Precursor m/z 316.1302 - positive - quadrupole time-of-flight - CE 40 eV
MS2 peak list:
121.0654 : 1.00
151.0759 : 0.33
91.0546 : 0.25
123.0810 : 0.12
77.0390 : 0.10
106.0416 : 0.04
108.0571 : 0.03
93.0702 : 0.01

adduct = [M+H]+
neutral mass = 315.1219
precursor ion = C16H18N3O4+
fragments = 151.0759 C9H11O2+; 121.0654 C8H9O+; 91.0546 C7H7+
diagnostic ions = 91.0546 = benzyl/tropylium, 77.0390 = phenyl
formula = C16H17N3O4
rdbe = 10
groups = methoxy; aniline nitrogen; benzene ring; furan
name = N-[(2,5-dimethoxyphenyl)methyl]-5-(2-methylfuran-3-yl)-1,3,4-oxadiazol-2-amine
smiles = COc1ccc(OC)c(CNc2nnc(-c3ccoc3C)o2)c1
